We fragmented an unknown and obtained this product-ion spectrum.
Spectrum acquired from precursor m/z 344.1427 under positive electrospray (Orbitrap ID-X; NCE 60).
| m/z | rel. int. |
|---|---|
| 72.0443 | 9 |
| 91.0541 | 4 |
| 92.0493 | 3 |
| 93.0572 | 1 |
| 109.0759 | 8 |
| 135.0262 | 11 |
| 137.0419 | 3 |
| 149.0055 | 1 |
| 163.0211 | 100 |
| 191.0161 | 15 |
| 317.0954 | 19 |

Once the [M+H]+ adduct is accounted for, M = 344.1427 - 1.0073 = 343.1354 Da.
formula_candidates=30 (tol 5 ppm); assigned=C18H21N3O2S; error=-0.1 ppm; rdbe=10
Top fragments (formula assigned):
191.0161 C10H7O2S+, loss of C8H15N3
163.0211 C9H7OS+, loss of C9H15N3O
137.0419 C8H9S+, loss of C10H13N3O2
135.0262 C8H7S+, loss of C10H15N3O2
109.0759 C6H9N2+, loss of C12H13NO2S
92.0493 C6H6N+, loss of C12H16N2O2S
72.0443 C3H6NO+, loss of C15H16N2OS
The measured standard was N2,N2-DIMETHYL-N5-[(PYRIDIN-4-YL)METHYL]-4,5,6,7-TETRAHYDRO-1-BENZOTHIOPHENE-2,5-DICARBOXAMIDE (C18H21N3O2S), SMILES CN(C)C(=O)c1cc2c(s1)CCC(C(=O)NCc1ccncc1)C2.
